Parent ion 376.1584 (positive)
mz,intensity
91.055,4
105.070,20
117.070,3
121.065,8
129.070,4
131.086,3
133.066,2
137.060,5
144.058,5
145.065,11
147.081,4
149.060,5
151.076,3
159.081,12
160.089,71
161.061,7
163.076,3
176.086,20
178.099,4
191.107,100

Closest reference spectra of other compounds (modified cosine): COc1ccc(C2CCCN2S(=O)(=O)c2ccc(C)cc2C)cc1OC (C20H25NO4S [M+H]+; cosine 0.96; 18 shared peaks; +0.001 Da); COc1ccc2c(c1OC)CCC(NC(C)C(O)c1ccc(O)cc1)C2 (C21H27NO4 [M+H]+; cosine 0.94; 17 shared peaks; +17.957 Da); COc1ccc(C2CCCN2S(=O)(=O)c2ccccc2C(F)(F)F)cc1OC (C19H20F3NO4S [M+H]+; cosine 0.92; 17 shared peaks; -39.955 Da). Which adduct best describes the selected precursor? [M+H]+. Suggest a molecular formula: C20H25NO4S. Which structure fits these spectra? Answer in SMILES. COc1ccc(C2CCCN2S(=O)(=O)c2cc(C)ccc2C)cc1OC. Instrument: Bruker timsTOF Pro 2. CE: 40 eV. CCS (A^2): 180.2.
